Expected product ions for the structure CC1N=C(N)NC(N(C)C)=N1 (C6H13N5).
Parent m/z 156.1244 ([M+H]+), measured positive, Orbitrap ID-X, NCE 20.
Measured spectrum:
156.1244:100.0
139.0979:2.3
113.0821:34.8
111.0664:2.1
88.0867:3.2
86.0710:20.8
72.0805:8.8
71.0602:4.2
44.0493:9.4
